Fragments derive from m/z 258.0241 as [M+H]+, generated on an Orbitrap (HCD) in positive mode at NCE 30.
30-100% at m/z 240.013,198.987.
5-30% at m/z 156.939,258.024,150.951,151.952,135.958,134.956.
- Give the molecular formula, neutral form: C9H12BrN3O
- Can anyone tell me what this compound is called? 5-bromo-N-methyl-2-propan-2-ylpyrimidine-4-carboxamide
- Structure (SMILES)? CNC(=O)c1nc(C(C)C)ncc1Br
